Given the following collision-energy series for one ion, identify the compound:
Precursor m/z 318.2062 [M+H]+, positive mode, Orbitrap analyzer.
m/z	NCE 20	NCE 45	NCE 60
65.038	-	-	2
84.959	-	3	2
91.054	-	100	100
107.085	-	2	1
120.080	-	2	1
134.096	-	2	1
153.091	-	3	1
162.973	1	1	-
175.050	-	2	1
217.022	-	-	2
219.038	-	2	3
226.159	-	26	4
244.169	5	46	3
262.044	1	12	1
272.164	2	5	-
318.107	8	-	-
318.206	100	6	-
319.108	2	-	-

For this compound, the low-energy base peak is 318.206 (C19H28NO3+) and the high-energy base peak is 91.054 (C7H7+).
Q: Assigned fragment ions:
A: 244.169 C16H22NO+; 226.159 C16H20N+; 91.054 C7H7+
Q: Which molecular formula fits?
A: C19H27NO3
Q: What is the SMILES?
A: O(CC)C(=O)C12CCC(O)CC1CCN(Cc1ccccc1)C2
